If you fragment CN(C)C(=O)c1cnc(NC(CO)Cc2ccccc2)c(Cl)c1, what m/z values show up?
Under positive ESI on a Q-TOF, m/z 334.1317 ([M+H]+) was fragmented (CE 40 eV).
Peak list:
**s (>30%)** 91.0548 / 155.0013 / 200.0593
**m (5-30%)** 157.0169 / 117.0705 / 105.0706
